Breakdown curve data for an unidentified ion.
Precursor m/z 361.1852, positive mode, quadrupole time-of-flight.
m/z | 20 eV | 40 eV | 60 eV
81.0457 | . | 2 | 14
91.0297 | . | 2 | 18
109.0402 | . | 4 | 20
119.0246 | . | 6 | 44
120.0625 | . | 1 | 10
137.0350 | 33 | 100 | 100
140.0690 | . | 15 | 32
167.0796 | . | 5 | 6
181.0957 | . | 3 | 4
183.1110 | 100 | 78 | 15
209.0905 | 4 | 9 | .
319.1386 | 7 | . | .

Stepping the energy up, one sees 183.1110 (C7H14F3N2+) lose its lead to 137.0350 (C6H5N2O2+).
Note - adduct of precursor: [M+H]+
Formula: C16H23F3N4O2
Give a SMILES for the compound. FC(F)(F)C(C)N1CCN(C(=O)Nc2cccnc2OC(C)C)CC1
Name: N-[2-(propan-2-yloxy)pyridin-3-yl]-4-(1,1,1-trifluoropropan-2-yl)piperazine-1-carboxamide
